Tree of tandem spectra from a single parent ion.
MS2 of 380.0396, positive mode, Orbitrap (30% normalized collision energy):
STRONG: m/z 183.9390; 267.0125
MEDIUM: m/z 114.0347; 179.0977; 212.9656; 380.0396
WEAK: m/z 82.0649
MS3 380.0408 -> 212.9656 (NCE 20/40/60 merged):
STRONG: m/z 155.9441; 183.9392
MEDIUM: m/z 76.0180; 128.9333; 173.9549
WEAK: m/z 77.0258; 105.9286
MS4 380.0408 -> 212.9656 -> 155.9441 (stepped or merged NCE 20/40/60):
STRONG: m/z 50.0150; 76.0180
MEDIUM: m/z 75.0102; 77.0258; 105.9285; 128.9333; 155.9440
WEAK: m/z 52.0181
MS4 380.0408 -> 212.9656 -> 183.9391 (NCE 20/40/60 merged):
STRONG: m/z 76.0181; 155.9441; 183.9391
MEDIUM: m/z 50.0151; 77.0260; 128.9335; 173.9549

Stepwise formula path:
C16H16BrFN3O2+ -(C9H10FNO)-> C7H6BrN2O+ -(C2H3NO)-> C5H3BrN+
C16H16BrFN3O2+ -(C9H10FNO)-> C7H6BrN2O+ -(CH3N)-> C6H3BrNO+
ADDUCT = [M+H]+
FORMULA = C16H15BrFN3O2
SMILES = O=C(c1cncc(Br)c1)N1CCC(COc2ccc(F)cn2)C1
